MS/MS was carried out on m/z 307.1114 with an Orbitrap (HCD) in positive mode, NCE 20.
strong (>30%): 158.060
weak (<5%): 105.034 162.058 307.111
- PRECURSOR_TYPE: [M+H]+
- Anyone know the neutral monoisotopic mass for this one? 306.1038
- Possible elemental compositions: C10H21F2O6P (-0.8 ppm), C15H18N2O3S (+1.0 ppm), C13H23O4PS (-4.4 ppm), C12H16F2N2O5 (+4.6 ppm); 27 CHNOPSFCl formulas within 5 ppm
- What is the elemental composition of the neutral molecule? C15H18N2O3S
- Which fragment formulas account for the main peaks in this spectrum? 158.060 C10H8NO+
- Unsaturation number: 8
- Annotation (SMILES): c1ccccc1-c1ncc(CN(C)C2CCS(=O)(=O)C2)o1
